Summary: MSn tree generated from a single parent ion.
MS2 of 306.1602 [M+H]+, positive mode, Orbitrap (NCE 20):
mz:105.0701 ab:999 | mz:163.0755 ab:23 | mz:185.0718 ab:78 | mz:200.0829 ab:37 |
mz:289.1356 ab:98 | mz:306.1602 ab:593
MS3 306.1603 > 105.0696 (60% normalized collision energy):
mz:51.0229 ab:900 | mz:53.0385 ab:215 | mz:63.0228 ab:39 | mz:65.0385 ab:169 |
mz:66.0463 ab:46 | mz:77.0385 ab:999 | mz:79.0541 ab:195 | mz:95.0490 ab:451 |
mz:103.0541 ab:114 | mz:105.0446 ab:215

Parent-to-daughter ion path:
C19H20N3O+ -(C11H11N3O)-> C8H9+
{"formula": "C19H19N3O", "smiles": "Cc1ccc(C)c(C(=O)NCc2ccc(-n3ccnc3)cc2)c1", "name": "N-{[4-(1H-IMIDAZOL-1-YL)PHENYL]METHYL}-2,5-DIMETHYLBENZAMIDE"}
